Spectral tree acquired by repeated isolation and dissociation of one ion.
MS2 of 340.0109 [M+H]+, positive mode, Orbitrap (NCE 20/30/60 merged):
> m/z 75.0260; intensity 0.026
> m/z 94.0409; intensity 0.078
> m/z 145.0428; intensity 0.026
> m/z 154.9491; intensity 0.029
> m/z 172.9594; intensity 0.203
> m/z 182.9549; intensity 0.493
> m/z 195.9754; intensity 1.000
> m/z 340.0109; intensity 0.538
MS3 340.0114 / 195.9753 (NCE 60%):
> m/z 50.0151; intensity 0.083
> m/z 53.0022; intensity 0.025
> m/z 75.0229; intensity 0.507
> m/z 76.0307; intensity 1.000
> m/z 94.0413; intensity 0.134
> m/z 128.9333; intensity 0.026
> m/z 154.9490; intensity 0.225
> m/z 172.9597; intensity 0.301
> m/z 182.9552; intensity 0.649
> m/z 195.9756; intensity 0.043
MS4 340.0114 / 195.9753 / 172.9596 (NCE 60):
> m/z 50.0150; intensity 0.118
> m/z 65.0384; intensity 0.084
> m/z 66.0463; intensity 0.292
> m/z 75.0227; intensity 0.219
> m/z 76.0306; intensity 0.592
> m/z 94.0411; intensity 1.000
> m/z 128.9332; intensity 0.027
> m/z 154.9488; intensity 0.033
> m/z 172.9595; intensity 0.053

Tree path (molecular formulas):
C13H15BrN3OS+, minus C5H8N2OS gives C8H7BrN+
Candidate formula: C13H14BrN3OS
SMILES: CCC1SC(NN=C(C)c2ccc(Br)cc2)=NC1=O
